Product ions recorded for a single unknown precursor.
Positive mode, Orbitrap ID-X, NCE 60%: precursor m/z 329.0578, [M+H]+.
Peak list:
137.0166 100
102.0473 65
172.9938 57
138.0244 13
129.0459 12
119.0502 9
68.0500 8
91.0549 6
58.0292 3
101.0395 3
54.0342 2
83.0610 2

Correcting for [M+H]+, the parent compound comes out at 329.0578 - 1.0073 = 328.0505 Da.
Tolerance 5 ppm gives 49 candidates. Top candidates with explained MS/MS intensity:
C9H15ClFN4O4P +0.5 ppm, 95%
C10H13N6O3PS -0.7 ppm, 100%
C8H11ClF2N6O4 +2.1 ppm, 95%
C13H14Cl2N4O2 +3.5 ppm, 100%
Rather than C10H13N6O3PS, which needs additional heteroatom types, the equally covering C13H14Cl2N4O2 is selected (+3.5 ppm, RDBE 8).
What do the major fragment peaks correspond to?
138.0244 C8H7Cl+, loss of C5H8ClN4O2
137.0166 C8H6Cl+, loss of C5H9ClN4O2
102.0473 C8H6+, loss of C5H9Cl2N4O2
91.0549 C7H7+, loss of C6H8Cl2N4O2; benzyl/tropylium
68.0500 C4H6N+, loss of C9H9Cl2N3O2
58.0292 C2H4NO+, loss of C11H11Cl2N3O
This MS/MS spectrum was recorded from CC(NC(=O)Cn1cc(CO)nn1)c1ccc(Cl)cc1Cl, which has the formula C13H14Cl2N4O2.
